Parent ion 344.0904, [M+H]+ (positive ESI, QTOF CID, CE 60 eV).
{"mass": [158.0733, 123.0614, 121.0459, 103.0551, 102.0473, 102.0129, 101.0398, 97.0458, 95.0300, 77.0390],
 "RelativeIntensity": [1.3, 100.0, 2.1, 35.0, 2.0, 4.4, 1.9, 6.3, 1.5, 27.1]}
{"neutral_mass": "343.0824", "formula": "C14H18FN3O2S2", "groups": "aniline nitrogen; sulfonamide; benzene ring; aryl fluoride", "smiles": "Cc1ccc(CS(=O)(=O)Nc2nnc(C(C)(C)C)s2)cc1F"}
